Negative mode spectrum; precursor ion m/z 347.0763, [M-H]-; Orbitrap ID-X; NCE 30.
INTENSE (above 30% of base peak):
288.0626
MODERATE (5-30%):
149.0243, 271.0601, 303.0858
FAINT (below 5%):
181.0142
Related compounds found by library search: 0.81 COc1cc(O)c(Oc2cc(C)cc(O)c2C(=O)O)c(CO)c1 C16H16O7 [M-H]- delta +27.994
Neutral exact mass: 348.0845
What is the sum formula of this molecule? C17H16O8
NEUTRAL_LOSSES: CO2 (carbon dioxide) to 303.0858
Write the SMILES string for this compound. COC(=O)c1cc(OC)cc(O)c1Oc1cc(C)cc(O)c1C(=O)O
